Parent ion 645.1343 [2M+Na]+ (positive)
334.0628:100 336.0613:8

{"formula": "C16H13N3O2S", "precursor_ion": "C32H26N6NaO4S2+", "instrument": "Bruker timsTOF Pro 2", "collision_energy": "stepped 20/40/60 eV", "ccs": "267.9"}
